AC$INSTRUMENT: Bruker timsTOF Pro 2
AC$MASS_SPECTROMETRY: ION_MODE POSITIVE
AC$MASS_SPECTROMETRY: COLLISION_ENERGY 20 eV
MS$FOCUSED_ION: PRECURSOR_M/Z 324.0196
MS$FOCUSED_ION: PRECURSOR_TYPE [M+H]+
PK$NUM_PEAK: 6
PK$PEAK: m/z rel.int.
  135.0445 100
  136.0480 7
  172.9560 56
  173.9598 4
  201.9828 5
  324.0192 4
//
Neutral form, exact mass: 323.0116. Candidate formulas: C15H11Cl2NO3 (+2.2 ppm), C7H15Cl2N3O5S (+4.3 ppm), C7H12ClF2N3O5S (-9.6 ppm); 86 CHNOPSFCl formulas within 10 ppm. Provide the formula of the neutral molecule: C15H11Cl2NO3. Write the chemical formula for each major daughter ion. 201.9828 C8H6Cl2NO+; 172.9560 C7H3Cl2O+; 135.0445 C8H7O2+. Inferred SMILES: O=C(NCc1cccc2c1OCO2)c1c(Cl)cccc1Cl.
